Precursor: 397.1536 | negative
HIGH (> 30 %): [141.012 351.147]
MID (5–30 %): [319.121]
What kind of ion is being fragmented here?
[M+HCOO]-
Possible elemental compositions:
C18H25ClN2O3 (+0.1 ppm), C17H22F2N4S (+5.9 ppm), C16H22ClFN6 (-7.0 ppm), C11H19F3N8O2 (-8.3 ppm); 57 CHNOPSFCl formulas within 10 ppm
Deduce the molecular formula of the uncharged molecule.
C18H25ClN2O3
Identify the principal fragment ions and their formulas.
351.147 C18H24ClN2O3-, 319.121 C17H20ClN2O2-, 141.012 C7H6ClO-
Give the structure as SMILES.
COc1cc(C(=O)NC2CCCC2N2CCC(OC)C2)ccc1Cl
Instrument:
Bruker timsTOF Pro 2
CE:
40 eV
Collision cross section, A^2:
196.5
